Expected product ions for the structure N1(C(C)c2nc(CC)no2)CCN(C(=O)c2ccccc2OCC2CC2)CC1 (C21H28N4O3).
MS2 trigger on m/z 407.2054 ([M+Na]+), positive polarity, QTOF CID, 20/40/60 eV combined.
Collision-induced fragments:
113.107 (354, C6H13N2+), 121.028 (121, C7H5O2+), 133.030 (39, C8H5O2+), 175.074 (25), 175.078 (20), 234.135 (23), 287.175 (208, C17H23N2O2+), 309.158 (567, C17H22N2NaO2+), 407.204 (999, C21H28N4NaO3+)
